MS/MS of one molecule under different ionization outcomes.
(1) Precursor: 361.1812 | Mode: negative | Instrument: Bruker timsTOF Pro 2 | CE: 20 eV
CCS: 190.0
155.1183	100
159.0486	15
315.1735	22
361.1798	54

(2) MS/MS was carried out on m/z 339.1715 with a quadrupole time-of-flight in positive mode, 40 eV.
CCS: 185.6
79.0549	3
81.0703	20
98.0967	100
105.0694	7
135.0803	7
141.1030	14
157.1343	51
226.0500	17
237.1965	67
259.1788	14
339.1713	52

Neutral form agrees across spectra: 316.1830 from 361.1812 as [M+HCOO]-, 316.1823 from 339.1715 as [M+Na]+.
formula: C15H28N2O3S
fragments: from the [M+HCOO]- precursor, 315.1735 C15H27N2O3S-; 159.0486 C7H11O2S-; 155.1183 C8H15N2O-
smiles: CC1CCC(NC(=O)NC2CCCCC2S(C)(=O)=O)CC1
